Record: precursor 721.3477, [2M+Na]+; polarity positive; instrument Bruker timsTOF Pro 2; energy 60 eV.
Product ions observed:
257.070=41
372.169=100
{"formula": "C21H23N3O2", "smiles": "c1cc(-c2ccccc2C#N)ccc1CNC(=O)N1CCC(CO)CC1"}
